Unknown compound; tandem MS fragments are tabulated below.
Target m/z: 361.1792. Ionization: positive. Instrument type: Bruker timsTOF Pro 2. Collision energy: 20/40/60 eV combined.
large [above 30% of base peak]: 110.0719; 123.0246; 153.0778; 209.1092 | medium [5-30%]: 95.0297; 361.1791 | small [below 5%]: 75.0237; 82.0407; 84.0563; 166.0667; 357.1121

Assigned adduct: [M+H]+. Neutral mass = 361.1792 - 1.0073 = 360.1719 Da.
Candidate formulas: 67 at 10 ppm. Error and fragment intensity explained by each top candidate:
C14H22F2N6O3 -0.6 ppm, 100%
C15H26FN4O3P -2.0 ppm, 100%
C16H26ClFN4O2 -2.5 ppm, 100%
C17H21FN6O2 +2.6 ppm, 100%
C12H22ClFN10 +4.9 ppm, 100%
C17H21FN6O2 and C14H22F2N6O3 tie on the fragments. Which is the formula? C17H21FN6O2 (+2.6 ppm, RDBE 10).
Interpreting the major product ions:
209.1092 C11H14FN2O+, loss of C6H8N4O
123.0246 C7H4FO+, loss of C10H18N6O
95.0297 C6H4F+, loss of C11H18N6O2
Annotated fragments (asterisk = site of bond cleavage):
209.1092 *N1CCN(C(=O)c2ccc(F)cc2)CC1
123.0246 *C(=O)c1ccc(F)cc1
95.0297 *c1ccc(F)cc1
Compound: 4-(4-fluorobenzoyl)-N-[1-(1-methyl-1H-1,2,4-triazol-5-yl)ethyl]piperazine-1-carboxamide. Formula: C17H21FN6O2. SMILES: CC(NC(=O)N1CCN(C(=O)c2ccc(F)cc2)CC1)c1ncnn1C.
